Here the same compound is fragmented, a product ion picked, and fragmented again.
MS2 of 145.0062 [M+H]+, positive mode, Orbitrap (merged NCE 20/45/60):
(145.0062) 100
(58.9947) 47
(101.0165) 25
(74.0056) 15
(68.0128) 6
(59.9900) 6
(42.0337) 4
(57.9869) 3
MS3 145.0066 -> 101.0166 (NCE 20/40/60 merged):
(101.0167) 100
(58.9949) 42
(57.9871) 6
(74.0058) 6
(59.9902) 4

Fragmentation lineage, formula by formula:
C4H5N2O2S+ -(CO2)-> C3H5N2S+
1. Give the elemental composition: C4H4N2O2S
2. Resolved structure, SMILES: O=C(O)Cc1csnn1
